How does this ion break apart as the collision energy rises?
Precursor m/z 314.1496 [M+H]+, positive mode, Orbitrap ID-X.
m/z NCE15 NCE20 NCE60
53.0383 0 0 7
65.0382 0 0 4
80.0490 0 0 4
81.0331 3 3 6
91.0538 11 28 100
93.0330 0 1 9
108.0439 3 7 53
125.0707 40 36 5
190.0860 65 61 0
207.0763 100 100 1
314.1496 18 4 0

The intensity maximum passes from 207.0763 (C10H11N2O3+) at low energy to 91.0538 (C7H7+) at high energy.
1. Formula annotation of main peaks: 207.0763 C10H11N2O3+, 190.0860 C11H12NO2+, 125.0707 C6H9N2O+, 108.0439 C6H6NO+, 91.0538 C7H7+
2. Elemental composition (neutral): C17H19N3O3
3. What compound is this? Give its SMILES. CC(=NNC(=O)CCC(=O)NCc1ccccc1)c1ccco1
